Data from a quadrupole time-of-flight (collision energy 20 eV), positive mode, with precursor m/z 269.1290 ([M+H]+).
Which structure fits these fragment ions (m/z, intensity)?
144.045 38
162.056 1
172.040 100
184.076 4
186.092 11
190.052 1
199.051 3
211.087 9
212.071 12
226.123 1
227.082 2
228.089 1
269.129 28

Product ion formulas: 212.071 C13H10NO2+; 211.087 C13H11N2O+; 172.040 C10H6NO2+; 144.045 C9H6NO+. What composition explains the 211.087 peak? C13H11N2O+. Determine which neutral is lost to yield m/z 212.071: C3H7N. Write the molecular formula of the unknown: C16H16N2O2. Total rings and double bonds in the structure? 10. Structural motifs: amide; benzene ring; pyridine. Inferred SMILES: C=CCN(CC=C)C(=O)c1cc2ccccc2c(=O)[nH]1.
